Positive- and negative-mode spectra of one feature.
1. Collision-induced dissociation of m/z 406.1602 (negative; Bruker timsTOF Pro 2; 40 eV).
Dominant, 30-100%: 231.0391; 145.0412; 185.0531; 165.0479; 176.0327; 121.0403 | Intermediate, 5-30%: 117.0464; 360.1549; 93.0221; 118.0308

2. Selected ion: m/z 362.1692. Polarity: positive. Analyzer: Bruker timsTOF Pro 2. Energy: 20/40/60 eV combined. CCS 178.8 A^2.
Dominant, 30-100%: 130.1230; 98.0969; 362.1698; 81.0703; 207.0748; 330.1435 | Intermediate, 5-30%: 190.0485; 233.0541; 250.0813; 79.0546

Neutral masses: 361.1620 from 406.1602 as [M+HCOO]-, 361.1619 from 362.1692 as [M+H]+.
Top-ranked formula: C16H22F3N3O3
MS2 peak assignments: from the [M+H]+ precursor, 330.1435 C15H19F3N3O2+; 207.0748 C8H10F3N2O+; 130.1230 C7H16NO+; 98.0969 C6H12N+; 81.0703 C6H9+
Structural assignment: C(F)(F)(F)COc1cc(CNC(=O)NC2CCCCC2OC)ccn1
